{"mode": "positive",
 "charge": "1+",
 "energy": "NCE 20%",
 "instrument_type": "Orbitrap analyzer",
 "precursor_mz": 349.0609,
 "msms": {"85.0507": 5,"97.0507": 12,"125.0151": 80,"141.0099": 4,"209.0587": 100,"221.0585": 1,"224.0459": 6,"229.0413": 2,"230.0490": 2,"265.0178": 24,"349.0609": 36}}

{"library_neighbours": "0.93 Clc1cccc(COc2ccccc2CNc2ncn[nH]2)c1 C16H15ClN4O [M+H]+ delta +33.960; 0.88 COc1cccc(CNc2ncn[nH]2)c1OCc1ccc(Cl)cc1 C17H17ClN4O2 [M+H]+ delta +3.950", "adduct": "[M+H]+", "formula": "C16H14Cl2N4O", "fragments": "265.0178 C14H11Cl2O+, 209.0587 C9H10ClN4+, 125.0151 C7H6Cl+", "diagnostic_ions": "125.0151 = chlorobenzyl", "rdbe": "11", "smiles": "Clc1ccc(OCc2ccccc2Cl)c(CNc2ncn[nH]2)c1", "name": "N-{5-chloro-2-[(2-chlorobenzyl)oxy]benzyl}-1H-1,2,4-triazol-3-amine"}
